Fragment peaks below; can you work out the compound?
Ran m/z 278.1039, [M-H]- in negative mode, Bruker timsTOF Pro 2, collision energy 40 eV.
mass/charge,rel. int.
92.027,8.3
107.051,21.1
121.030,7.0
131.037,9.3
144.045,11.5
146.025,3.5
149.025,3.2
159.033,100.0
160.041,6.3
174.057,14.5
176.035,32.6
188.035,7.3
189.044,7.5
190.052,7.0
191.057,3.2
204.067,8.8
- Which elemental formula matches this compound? C14H17NO5
- Which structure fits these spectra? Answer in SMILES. COc1ccc(C(=O)NC2(C(=O)O)CCC2)c(OC)c1
